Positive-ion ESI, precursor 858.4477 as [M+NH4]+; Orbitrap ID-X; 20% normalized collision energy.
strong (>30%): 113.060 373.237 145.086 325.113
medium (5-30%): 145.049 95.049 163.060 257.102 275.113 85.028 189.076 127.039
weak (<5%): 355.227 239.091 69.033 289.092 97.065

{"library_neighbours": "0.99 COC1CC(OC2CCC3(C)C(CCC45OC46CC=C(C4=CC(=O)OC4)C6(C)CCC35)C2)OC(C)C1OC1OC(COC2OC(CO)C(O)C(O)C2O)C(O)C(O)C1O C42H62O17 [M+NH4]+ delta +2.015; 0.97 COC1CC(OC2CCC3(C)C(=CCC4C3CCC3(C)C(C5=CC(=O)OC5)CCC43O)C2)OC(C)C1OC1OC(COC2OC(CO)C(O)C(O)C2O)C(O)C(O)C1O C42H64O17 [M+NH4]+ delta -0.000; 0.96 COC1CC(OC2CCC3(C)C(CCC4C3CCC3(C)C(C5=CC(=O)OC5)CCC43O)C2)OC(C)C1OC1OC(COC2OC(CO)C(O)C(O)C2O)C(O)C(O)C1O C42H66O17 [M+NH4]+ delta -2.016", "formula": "C42H64O17", "rdbe": "11", "class": "Organooxygen compounds / Carbohydrates and carbohydrate conjugates", "np_class": "Terpenoids > Steroids > Cardenolides", "smiles": "COC1CC(OC2CCC3(C)C(CCC45CCC(C6=CC(=O)OC6)C(C)(CCC43)C5=O)C2)OC(C)C1OC1OC(COC2OC(CO)C(O)C(O)C2O)C(O)C(O)C1O", "main_genus": "Nerium"}
